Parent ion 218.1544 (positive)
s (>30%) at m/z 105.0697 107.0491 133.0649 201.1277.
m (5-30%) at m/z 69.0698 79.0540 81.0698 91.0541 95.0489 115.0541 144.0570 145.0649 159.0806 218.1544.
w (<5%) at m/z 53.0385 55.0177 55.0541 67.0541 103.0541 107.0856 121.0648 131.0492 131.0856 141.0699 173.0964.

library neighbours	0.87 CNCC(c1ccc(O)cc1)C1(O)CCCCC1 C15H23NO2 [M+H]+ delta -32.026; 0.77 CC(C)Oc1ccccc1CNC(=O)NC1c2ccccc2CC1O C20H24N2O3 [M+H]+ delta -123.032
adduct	[M+H-H2O]+
candidate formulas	C7H21N7S (-1.0 ppm), C14H21NO2 (+2.0 ppm), C11H22FNO3 (-2.9 ppm)
formula	C14H21NO2
fragments	201.1277 C14H17O+; 133.0649 C9H9O+; 107.0491 C7H7O+
diagnostic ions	91.0541 = benzyl/tropylium
class	Alcohols and polyols
groups	phenol, alcohol, primary amine, benzene ring
smiles	NCC(c1ccc(O)cc1)C1(O)CCCCC1
instrument	Orbitrap ID-X
collision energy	stepped or merged NCE 15/20/60
